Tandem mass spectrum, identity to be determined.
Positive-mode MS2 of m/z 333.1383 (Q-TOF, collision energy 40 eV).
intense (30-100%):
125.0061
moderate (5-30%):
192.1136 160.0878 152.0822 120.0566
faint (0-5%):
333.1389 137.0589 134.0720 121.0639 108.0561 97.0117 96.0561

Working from [M+H]+: M = 333.1383 - 1.0073 = 332.1310 Da.
formula_candidates=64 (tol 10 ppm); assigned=C16H20N4O2S; error=+1.0 ppm; rdbe=9
Annotated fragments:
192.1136 C10H14N3O+, loss of C6H7NOS
160.0878 C9H10N3+, loss of C7H11NO2S
152.0822 C7H10N3O+, loss of C9H11NOS
125.0061 C6H5OS+, loss of C10H16N4O
120.0566 C6H6N3+, loss of C10H15NO2S
97.0117 C5H5S+, loss of C11H16N4O2
96.0561 C4H6N3+, loss of C12H15NO2S
Correct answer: COC1CC(CNC(=O)c2cscc2C)N(c2ccncn2)C1 with formula C16H20N4O2S
